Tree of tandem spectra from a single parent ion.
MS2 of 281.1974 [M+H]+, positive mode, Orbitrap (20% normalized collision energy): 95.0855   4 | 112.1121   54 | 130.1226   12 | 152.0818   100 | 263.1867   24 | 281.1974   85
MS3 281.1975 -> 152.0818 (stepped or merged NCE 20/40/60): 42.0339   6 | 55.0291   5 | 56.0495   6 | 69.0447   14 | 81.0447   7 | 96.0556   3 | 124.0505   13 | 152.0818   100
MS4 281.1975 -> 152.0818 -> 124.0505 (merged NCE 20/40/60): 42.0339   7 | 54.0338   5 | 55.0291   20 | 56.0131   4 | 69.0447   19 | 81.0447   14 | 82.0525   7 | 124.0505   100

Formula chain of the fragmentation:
C14H25N4O2+ -(C7H15NO)-> C7H10N3O+ -(C2H4)-> C5H6N3O+
- Elemental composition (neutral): C14H24N4O2
- Write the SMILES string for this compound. CCc1nn(C)cc1NC(=O)NCC1(O)CCCCC1
